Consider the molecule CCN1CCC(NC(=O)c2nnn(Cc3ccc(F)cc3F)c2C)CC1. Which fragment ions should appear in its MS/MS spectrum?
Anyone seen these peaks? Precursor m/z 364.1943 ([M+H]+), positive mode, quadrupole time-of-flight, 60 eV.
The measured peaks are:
#m/z | intensidad
82.0656 | 5
84.0813 | 21
97.0889 | 2
98.0965 | 4
101.0202 | 6
107.0296 | 4
110.0965 | 9
112.1125 | 34
127.0357 | 100
140.0311 | 3
155.1175 | 3
Ion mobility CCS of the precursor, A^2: 190.3
